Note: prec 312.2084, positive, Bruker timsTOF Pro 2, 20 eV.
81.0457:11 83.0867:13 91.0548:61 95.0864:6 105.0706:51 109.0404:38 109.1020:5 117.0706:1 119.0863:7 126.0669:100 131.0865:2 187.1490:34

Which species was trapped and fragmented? [M+H]+. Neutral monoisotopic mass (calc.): 311.1998. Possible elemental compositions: C16H26FN3O2 (+0.7 ppm), C11H27ClFN7 (+3.5 ppm), C19H25N3O (+4.4 ppm), C16H29N3OS (-6.5 ppm); 14 CHNOPSFCl formulas within 10 ppm. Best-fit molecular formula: C19H25N3O. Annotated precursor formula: C19H26N3O+. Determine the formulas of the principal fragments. 126.0669 C5H8N3O+, 105.0706 C8H9+, 91.0548 C7H7+. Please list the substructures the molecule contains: amide; benzene ring; pyrazole. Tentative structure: C1CCC(CC(NC(=O)Cc2ccn[nH]2)c2ccccc2)CC1. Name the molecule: N-(2-cyclohexyl-1-phenylethyl)-2-(1H-pyrazol-5-yl)acetamide.
